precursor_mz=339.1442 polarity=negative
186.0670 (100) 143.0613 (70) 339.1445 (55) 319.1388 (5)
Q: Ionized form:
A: [M-H]-
Q: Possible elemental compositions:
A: C16H19F3N4O (+1.1 ppm), C15H30Cl2N2S (+2.4 ppm), C18H20N4O3 (-6.1 ppm), C14H27ClFN2O2P (+9.4 ppm); 53 CHNOPSFCl formulas within 10 ppm
Q: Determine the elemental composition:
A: C16H19F3N4O
Q: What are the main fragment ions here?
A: 319.1388 C16H17F2N4O-; 186.0670 C10H8N3O-; 143.0613 C9H7N2-
Q: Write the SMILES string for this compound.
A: CC(NC(=O)N1CCCC(C(F)(F)F)C1)c1nc2ccccc2[nH]1
Q: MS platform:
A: Bruker timsTOF Pro 2
Q: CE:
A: 20 eV
Q: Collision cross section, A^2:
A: 179.9
